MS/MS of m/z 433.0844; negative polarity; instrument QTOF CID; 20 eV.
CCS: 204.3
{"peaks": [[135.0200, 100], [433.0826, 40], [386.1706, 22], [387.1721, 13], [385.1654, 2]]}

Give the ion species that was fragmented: [M-H]-. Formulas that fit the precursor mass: C20H20Cl2N4O3 (+1.0 ppm), C19H14N8O3S (+1.7 ppm), C16H24ClN4O4PS (-6.4 ppm), C17H13F3N8OS (+7.3 ppm); 309 CHNOPSFCl formulas within 10 ppm. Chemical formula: C20H20Cl2N4O3. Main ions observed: 135.0200 C6H3N2O2-. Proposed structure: O=C(Nc1ccc(Cl)c(Cl)c1)C1CCCCN1CCn1c(=O)oc2cccnc21.
